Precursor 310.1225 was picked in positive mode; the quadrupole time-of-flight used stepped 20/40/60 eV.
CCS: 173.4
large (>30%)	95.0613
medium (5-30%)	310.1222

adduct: [M+H]+
candidate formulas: C14H19N3O3S (+1.7 ppm), C9H19F4N3O2S (+5.9 ppm), C14H22ClF2NS (+7.3 ppm), C10H21ClN5O2P (+10.0 ppm); 38 CHNOPSFCl formulas within 10 ppm
formula: C14H19N3O3S
precursor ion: C14H20N3O3S+
fragments: 95.0613 C5H7N2+
smiles: COc1ccc(S(=O)(=O)N(C)Cc2nccn2C)cc1C
